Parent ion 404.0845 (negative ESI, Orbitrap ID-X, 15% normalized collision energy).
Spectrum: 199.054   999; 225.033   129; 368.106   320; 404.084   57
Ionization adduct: [M+Cl]-. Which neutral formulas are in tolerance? C19H16F5NO (-0.3 ppm), C19H19N3O3S (+1.0 ppm), C11H18ClF6N5 (-1.1 ppm), C16H17F2N3O5 (+4.0 ppm); 53 CHNOPSFCl formulas within 5 ppm. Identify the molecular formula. C19H19N3O3S. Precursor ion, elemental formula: C19H19ClN3O3S-. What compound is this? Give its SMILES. CCNS(=O)(=O)c1ccc(NC(=O)Nc2cccc3ccccc23)cc1.
